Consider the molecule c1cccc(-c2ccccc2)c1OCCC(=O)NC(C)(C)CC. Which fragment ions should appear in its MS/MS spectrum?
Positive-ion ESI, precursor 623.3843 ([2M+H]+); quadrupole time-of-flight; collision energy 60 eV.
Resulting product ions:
weak (below 5%) at m/z 71.0863 [C5H11+], 171.0813 [C12H11O+], 207.0826 [C15H11O+], 226.0990 [C15H14O2+].
medium (5-30%) at m/z 72.0427, 183.0820 [C13H11O+], 197.0610, 242.1215 [C15H16NO2+].
strong (above 30% of base peak) at m/z 225.0916 [C15H13O2+].
